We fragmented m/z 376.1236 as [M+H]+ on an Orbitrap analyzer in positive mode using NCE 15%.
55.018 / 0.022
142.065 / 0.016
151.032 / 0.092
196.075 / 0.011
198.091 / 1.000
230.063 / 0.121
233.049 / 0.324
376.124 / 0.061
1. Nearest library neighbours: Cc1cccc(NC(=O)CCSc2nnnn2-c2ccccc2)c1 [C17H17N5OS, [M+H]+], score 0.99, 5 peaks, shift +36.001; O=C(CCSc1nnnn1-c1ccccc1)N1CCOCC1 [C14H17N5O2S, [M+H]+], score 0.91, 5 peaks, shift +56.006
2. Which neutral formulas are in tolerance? C11H18ClN9O4 (-1.9 ppm), C20H17N5OS (+2.5 ppm), C13H21ClF3N3O4 (-2.5 ppm), C14H19F2N5O3S (-3.6 ppm), C12H27ClN3O4PS (+4.0 ppm); 51 CHNOPSFCl formulas within 5 ppm
3. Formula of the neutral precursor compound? C20H17N5OS
4. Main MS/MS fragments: 233.049 C10H9N4OS+; 230.063 C13H12NOS+; 198.091 C13H12NO+
5. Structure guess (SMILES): O=C(CCSc1nnnn1-c1ccccc1)Nc1cccc2ccccc12
